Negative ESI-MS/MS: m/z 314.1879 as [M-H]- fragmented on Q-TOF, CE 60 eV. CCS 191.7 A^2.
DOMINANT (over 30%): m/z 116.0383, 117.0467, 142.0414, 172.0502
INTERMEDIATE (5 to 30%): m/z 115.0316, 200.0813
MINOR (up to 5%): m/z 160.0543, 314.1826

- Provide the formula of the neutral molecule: C18H25N3O2
- Which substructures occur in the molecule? amide; alcohol; benzene ring; imidazole
- Name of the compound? N-[2-(cyclohexylmethyl)-3-hydroxypropyl]-1H-1,3-benzodiazole-5-carboxamide
- Which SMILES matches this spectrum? O=C(NCC(CO)CC1CCCCC1)c1ccc2[nH]cnc2c1
